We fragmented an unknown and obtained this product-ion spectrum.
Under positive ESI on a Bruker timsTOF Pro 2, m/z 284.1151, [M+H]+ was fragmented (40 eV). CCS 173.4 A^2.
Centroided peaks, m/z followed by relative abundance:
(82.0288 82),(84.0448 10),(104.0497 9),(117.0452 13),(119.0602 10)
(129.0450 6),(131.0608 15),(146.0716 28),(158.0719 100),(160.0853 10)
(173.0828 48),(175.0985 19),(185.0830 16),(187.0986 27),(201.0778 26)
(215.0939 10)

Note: [M+H]+ assumed; M = 284.1151 - 1.0073 = 283.1078 Da.
Elemental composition C14H13N5O2 (+3.2 ppm, RDBE 11), picked from 22 formulas within 10 ppm.
Fragment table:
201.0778 C10H9N4O+, loss of C4H5NO
185.0830 C10H9N4+, loss of C4H5NO2
175.0985 C9H11N4+, loss of C5H3NO2
173.0828 C9H9N4+, loss of C5H5NO2
158.0719 C9H8N3+, loss of C5H6N2O2
146.0716 C8H8N3+, loss of C6H6N2O2
82.0288 C4H4NO+, loss of C10H10N4O
Fragment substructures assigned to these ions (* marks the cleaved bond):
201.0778 *C(=O)Nc1cccc(-c2ncn(C)n2)c1
175.0985 *Nc1cccc(-c2ncn(C)n2)c1
173.0828 *Nc1cccc(-c2ncn(C)n2)c1
158.0719 *c1cccc(-c2ncn(C)n2)c1
Answer: C14H13N5O2, Cc1cc(C(=O)Nc2cccc(-c3ncn(C)n3)c2)on1
